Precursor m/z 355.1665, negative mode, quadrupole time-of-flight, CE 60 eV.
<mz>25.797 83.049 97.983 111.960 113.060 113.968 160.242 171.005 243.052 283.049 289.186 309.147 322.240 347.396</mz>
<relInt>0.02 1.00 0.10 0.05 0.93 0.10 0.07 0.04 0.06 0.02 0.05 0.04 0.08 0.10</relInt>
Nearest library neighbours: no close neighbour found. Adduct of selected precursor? [M-H]-. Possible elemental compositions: C20H24N2O4 (+0.5 ppm), C12H29ClN6O2S (-6.6 ppm), C20H25ClN4 (-8.4 ppm); 59 CHNOPSFCl formulas within 10 ppm. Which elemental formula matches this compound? C20H24N2O4. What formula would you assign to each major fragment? 113.060 C6H9O2-, 83.049 C5H7O-. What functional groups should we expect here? amide; alcohol; benzene ring; pyridine. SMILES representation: O=C(NCC1(CO)CCOCC1)c1ccnc(OCc2ccccc2)c1.
